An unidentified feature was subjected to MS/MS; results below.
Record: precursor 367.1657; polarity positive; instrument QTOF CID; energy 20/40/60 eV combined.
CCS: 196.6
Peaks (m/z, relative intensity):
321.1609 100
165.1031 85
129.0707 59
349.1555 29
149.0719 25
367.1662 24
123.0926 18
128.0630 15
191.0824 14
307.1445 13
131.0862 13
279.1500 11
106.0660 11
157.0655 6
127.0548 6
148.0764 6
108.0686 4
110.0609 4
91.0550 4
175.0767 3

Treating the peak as [M+H]+ leaves a neutral of 367.1657 - 1.0073 = 366.1584 Da.
Within 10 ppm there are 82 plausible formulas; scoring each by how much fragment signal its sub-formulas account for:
C14H22N8O2S -0.6 ppm, 100%
C21H22N2O4 +1.3 ppm, 100%
C15H23N6O3P +4.1 ppm, 100%
Parsimony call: C21H22N2O4 (+1.3 ppm, RDBE 12) beats C14H22N8O2S, which covers the fragments equally but needs more heteroatom kinds.
Interpreting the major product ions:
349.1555 C21H21N2O3+, loss of water (H2O)
321.1609 C20H21N2O2+, loss of formic acid (or H2O + CO) (CH2O2)
165.1031 C9H13N2O+, loss of C12H10O3
149.0719 C8H9N2O+, loss of C13H14O3
129.0707 C10H9+, loss of C11H14N2O4
128.0630 C10H8+, loss of C11H15N2O4
123.0926 C7H11N2+, loss of C14H12O4
Interpreted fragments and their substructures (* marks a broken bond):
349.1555 *C(=O)C1(CC(=O)Nc2cccc(N(C)C(C)=O)c2)Cc2ccccc2C1
321.1609 *C1(CC(=O)Nc2cccc(N(C)C(C)=O)c2)Cc2ccccc2C1
165.1031 *Nc1cccc(N(C)C(C)=O)c1
129.0707 *CC1(*)Cc2ccccc2C1
Our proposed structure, CC(=O)N(C)c1cccc(NC(=O)CC2(C(=O)O)Cc3ccccc3C2)c1, matches the formula C21H22N2O4.
